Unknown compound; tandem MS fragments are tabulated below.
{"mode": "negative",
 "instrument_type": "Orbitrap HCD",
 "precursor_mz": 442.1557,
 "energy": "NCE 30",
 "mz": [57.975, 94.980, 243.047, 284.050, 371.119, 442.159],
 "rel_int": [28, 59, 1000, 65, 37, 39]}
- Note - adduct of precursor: [M-H]-
- Predicted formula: C21H25N5O4S
- SMILES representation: CCOC(=O)N1CCN(C(=O)CSc2nc3c([nH]c4ccccc43)c(=O)n2CC)CC1
